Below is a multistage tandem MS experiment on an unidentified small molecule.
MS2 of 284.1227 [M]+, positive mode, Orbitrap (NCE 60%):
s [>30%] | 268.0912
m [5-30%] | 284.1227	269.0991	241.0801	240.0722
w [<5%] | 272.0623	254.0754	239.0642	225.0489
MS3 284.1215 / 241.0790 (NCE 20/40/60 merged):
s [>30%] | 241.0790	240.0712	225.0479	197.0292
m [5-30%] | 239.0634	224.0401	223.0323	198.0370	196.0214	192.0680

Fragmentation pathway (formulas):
C16H18N3S+, minus C2H5N gives C14H13N2S+
1. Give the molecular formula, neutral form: C16H18N3S+
2. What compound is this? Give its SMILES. CN(C)c1ccc2nc3ccc(=[N+](C)C)cc-3sc2c1
